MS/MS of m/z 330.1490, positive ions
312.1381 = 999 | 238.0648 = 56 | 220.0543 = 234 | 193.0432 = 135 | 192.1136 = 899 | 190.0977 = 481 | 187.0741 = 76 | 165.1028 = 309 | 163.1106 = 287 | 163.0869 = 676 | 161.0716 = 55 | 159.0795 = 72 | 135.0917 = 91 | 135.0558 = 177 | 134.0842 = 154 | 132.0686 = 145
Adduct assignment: [M+H]+. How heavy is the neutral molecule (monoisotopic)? 329.1409. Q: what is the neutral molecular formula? C14H23N3O4S. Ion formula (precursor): C14H24N3O4S+. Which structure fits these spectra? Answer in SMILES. Cc1nc(C2CCCN(S(=O)(=O)CC(C)C)C2)[nH]c1C(=O)O. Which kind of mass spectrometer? Bruker timsTOF Pro 2. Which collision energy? 40 eV. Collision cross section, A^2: 176.7.
